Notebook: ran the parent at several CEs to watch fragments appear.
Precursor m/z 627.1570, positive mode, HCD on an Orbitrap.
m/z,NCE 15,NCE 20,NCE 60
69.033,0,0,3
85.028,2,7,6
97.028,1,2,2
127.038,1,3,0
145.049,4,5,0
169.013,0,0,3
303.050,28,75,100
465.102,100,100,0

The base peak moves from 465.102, C21H21O12+, at the lowest energy to 303.050, C15H11O7+, at the highest.
Adduct	[M+H]+
Fragments	465.102 C21H21O12+, 303.050 C15H11O7+
Formula	C27H30O17
Name	Linocinamarin
Smiles	c1cc(O)ccc1-c1oc2c(OC3OC(CO)C(O)C(O)C3O)c(O)cc(O)c2c(=O)c1OC1OC(CO)C(O)C(O)C1O
Reported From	Rhodiola rosea
